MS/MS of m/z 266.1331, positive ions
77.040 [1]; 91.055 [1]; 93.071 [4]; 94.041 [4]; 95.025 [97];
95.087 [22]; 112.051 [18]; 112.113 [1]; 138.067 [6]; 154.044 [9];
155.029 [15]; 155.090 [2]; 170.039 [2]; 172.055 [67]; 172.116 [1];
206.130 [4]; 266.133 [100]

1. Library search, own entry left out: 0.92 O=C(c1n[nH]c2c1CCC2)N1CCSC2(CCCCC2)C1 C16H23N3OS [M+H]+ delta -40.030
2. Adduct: [M+H]+
3. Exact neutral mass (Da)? 265.1249
4. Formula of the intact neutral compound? C13H19N3OS
5. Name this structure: 4-(1H-pyrazole-3-carbonyl)-1-thia-4-azaspiro[5.5]undecane
6. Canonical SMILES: O=C(c1cc[nH]n1)N1CCSC2(CCCCC2)C1
7. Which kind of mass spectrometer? Bruker timsTOF Pro 2
8. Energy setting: 20/40/60 eV combined
9. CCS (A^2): 158.9
